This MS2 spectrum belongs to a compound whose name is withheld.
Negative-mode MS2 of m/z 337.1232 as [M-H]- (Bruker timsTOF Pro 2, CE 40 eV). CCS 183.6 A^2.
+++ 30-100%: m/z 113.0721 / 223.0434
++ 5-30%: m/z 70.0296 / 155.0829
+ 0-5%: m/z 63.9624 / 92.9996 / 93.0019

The [M-H]- assignment implies a neutral mass of 337.1232 + 1.0073 = 338.1305 Da.
Formula: C16H22N2O4S, +1.3 ppm, RDBE 7 (one of 65 candidates at 10 ppm).
Taking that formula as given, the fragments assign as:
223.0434 C11H11O3S-, loss of C5H10N2O
155.0829 C7H11N2O2-, loss of C9H10O2S
113.0721 C5H9N2O-, loss of C11H12O3S
93.0019 C2H5O2S-, loss of C14H16N2O2
70.0296 C3H4NO-, loss of C13H17NO3S
Assign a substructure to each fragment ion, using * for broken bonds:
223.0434 *C(=O)CS(=O)(=O)CCCc1ccccc1
155.0829 *CC(=O)N1CCC(C(N)=O)C1
113.0721 *N1CCC(C(N)=O)C1
Match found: C16H22N2O4S / NC(=O)C1CCN(C(=O)CS(=O)(=O)CCCc2ccccc2)C1
